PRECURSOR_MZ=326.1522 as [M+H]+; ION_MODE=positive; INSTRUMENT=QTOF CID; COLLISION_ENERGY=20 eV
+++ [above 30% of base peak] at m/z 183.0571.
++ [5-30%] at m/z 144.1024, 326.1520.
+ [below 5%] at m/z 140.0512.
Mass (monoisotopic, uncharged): 325.1438
Which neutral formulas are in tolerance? C15H20FN3O4 (+3.5 ppm), C12H25Cl2N5O (+4.0 ppm), C9H21FN7O3P (+6.7 ppm); 38 CHNOPSFCl formulas within 10 ppm
Give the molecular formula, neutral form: C15H20FN3O4
Structure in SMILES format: C(=O)(NCc1nccc(OC)c1F)N1CCC(C)(C(=O)O)CC1
